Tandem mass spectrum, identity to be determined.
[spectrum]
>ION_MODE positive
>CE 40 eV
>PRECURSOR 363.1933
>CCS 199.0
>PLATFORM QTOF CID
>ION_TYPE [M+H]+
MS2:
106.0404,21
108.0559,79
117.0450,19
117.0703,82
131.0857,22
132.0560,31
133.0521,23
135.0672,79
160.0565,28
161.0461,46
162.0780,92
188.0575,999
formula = C20H22N6O
smiles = O=C(NCC1CCc2ccccc2CC1)Nc1cnn(-c2ncccn2)c1
name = 3-[1-(pyrimidin-2-yl)-1H-pyrazol-4-yl]-1-({6,7,8,9-tetrahydro-5H-benzo[7]annulen-7-yl}methyl)urea
